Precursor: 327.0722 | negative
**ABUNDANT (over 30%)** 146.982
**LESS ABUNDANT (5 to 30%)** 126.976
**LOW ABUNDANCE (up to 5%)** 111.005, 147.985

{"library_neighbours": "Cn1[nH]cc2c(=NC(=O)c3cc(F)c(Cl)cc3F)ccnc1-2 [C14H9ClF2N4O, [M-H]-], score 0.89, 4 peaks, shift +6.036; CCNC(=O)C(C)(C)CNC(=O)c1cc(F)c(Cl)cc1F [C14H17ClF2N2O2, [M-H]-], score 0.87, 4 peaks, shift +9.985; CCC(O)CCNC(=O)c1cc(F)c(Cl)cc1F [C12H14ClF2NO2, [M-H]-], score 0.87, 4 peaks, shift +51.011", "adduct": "[M-H]-", "neutral_mass": "328.0790", "candidate_formulas": "C10H18ClF5N2S (-1.4 ppm), C15H15ClF2N2O2 (+1.4 ppm), C13H14F2N4O2S (-3.3 ppm), C7H13F5N4O5 (-3.5 ppm), C18H11F3N2O (-8.8 ppm); 82 CHNOPSFCl formulas within 10 ppm", "formula": "C15H15ClF2N2O2", "precursor_ion": "C15H14ClF2N2O2-", "groups": "amide; benzene ring; aryl fluoride; aryl chloride", "smiles": "Cc1noc(C)c1C(C)(C)NC(=O)c1ccc(Cl)c(F)c1F", "instrument": "Bruker timsTOF Pro 2", "collision_energy": "40 eV", "ccs": "170.5"}
